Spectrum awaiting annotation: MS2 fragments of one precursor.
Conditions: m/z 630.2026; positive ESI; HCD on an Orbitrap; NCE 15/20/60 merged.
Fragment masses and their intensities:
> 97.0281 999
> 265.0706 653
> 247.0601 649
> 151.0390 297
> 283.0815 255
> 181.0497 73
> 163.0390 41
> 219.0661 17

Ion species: [M+NH4]+. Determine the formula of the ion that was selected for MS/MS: C27H36NO16+. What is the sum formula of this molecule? C27H32O16. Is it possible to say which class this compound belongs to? Tannins / Hydrolyzable tannins. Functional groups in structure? carboxylic acid; ester; phenol; alcohol; methoxy; glycoside; benzene ring. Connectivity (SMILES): COc1cc(C(=O)OCC2(O)COC(OC3C(Oc4ccc(C(=O)O)cc4OC)OC(CO)C(O)C3O)C2O)ccc1O.
